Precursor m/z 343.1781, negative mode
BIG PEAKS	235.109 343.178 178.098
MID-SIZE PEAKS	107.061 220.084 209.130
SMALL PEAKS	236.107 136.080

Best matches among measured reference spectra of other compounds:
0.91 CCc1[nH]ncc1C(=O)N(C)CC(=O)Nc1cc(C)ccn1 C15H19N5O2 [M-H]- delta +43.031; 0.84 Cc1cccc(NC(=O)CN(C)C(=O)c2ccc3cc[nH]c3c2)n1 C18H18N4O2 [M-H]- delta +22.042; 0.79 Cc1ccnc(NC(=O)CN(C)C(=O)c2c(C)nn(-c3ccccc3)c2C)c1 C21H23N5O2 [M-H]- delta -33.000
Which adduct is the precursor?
[M-H]-
Exact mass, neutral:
344.1848
Possible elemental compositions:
C11H24N10OS (-0.4 ppm), C18H24N4O3 (+1.6 ppm), C16H29N2O4P (-3.2 ppm), C11H29N4O6P (+8.4 ppm); 43 CHNOPSFCl formulas within 10 ppm
Molecular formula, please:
C18H24N4O3
What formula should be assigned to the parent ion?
C18H23N4O3-
In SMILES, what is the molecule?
Cc1ccnc(NC(=O)CN(C)C(=O)C2CC(=O)N(CC3CC3)C2)c1
MS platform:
Bruker timsTOF Pro 2
Collision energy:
20 eV
Collision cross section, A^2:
185.6
